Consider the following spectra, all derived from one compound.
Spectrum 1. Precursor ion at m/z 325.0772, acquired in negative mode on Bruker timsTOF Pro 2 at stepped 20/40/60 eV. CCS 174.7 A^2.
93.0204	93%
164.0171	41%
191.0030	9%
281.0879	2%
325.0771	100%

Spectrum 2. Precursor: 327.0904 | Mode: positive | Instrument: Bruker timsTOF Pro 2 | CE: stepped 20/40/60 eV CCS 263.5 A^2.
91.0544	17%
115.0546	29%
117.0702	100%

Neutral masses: 326.0845 from 325.0772 as [M-H]-, 326.0831 from 327.0904 as [M+H]+.
FORMULA	C16H14N4O2S
FRAGMENTS	from the [M-H]- precursor, 191.0030 C7H3N4OS-, 164.0171 C8H6NOS-
SMILES	O=C(Cc1csc(-c2nnc[nH]2)n1)OCC=Cc1ccccc1
